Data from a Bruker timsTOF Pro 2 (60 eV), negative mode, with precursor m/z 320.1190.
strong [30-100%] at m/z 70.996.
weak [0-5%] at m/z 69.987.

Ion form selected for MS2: [M-H]-
Neutral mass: 321.1259
Formulas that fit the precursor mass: C14H19N5O2S (+1.0 ppm), C9H20ClN9S (+3.7 ppm), C11H17F6N3O (-4.1 ppm), C11H21Cl2N7 (+8.5 ppm); 44 CHNOPSFCl formulas within 10 ppm
Formula: C14H19N5O2S
Index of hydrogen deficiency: 8
Suggested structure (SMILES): N(Cc1nncn1C)C(=O)c1sc(C2CCCOC2)nc1C
